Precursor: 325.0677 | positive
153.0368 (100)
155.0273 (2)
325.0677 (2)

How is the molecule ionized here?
[M+H]+
Monoisotopic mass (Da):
324.0602
Formula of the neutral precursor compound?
C14H16N2O3S2
Exercise: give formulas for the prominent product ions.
153.0368 C8H9OS+
Annotation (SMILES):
CCc1sc(C(=O)NCc2nc(C)c(C(=O)O)s2)cc1C
Which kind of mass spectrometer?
Orbitrap ID-X
CE:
NCE 20
